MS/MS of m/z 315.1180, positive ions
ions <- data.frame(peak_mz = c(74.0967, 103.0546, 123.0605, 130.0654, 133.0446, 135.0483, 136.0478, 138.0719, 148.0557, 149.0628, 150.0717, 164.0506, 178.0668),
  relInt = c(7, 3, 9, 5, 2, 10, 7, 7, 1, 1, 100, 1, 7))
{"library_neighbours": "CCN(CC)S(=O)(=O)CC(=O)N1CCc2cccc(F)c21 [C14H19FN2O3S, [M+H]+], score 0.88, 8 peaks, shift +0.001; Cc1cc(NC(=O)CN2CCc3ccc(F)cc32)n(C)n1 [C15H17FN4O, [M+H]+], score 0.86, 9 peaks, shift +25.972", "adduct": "[M+H]+", "candidate_formulas": "C14H19FN2O3S (+2.2 ppm), C9H23ClN6S2 (-2.2 ppm), C11H18ClF3N4O (-4.5 ppm), C14H16F2N2O4 (+9.3 ppm); 51 CHNOPSFCl formulas within 10 ppm", "formula": "C14H19FN2O3S", "precursor_ion": "C14H20FN2O3S+", "rdbe": "6", "smiles": "CCN(CC)S(=O)(=O)CC(=O)N1CCc2ccc(F)cc21", "instrument": "Bruker timsTOF Pro 2", "collision_energy": "40 eV", "ccs": "168.9"}
